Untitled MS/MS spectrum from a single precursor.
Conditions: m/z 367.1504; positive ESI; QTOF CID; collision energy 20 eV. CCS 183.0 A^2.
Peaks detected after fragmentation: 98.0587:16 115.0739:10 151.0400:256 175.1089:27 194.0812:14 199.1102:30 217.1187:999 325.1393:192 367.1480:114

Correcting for [M+H]+, the parent compound comes out at 367.1504 - 1.0073 = 366.1431 Da.
Accurate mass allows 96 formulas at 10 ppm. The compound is C17H22N2O7 (+1.2 ppm, 8 rings plus double bonds).
Identify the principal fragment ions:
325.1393 C15H21N2O6+, loss of ketene (C2H2O)
217.1187 C9H17N2O4+, loss of C8H6O3
151.0400 C8H7O3+, loss of C9H16N2O4
Substructure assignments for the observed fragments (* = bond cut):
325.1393 *N(CC(=O)O)CC1CN(C(=O)c2cc(OC)ccc2O)CCO1
217.1187 *N1CCOC(CN(CC(=O)O)C(C)=O)C1
151.0400 *C(=O)c1cc(OC)ccc1O
Taken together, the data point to 2-(N-{[4-(2-hydroxy-5-methoxybenzoyl)morpholin-2-yl]methyl}acetamido)acetic acid (C17H22N2O7; COc1ccc(O)c(C(=O)N2CCOC(CN(CC(=O)O)C(C)=O)C2)c1).
